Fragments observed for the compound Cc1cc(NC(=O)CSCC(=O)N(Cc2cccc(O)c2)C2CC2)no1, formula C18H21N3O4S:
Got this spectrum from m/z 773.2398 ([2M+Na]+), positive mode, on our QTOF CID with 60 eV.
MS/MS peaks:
398.1146	100	C18H21N3NaO4S+
235.0155	3
193.0046	23
